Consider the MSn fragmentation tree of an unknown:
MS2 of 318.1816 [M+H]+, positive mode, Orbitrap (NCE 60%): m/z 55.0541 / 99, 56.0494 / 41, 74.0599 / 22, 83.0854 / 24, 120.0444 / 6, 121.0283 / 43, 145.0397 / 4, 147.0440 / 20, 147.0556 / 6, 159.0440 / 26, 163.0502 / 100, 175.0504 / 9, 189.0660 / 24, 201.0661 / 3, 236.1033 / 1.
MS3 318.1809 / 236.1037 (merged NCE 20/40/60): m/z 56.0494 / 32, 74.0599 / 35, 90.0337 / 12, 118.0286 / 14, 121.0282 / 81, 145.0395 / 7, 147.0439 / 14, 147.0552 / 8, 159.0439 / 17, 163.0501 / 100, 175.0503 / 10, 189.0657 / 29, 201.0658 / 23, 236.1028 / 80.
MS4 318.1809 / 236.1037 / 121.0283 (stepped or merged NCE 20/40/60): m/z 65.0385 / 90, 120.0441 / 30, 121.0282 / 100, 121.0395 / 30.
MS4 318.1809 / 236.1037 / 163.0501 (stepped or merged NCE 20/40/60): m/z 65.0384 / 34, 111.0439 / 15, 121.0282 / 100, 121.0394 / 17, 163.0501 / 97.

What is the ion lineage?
C17H24N3O3+, minus C6H10 gives C11H14N3O3+, minus C3H7NO gives C8H7N2O2+
Q: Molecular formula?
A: C17H23N3O3
Q: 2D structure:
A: OC(CNC1CCCCC1)COc1ccc(-c2nnco2)cc1
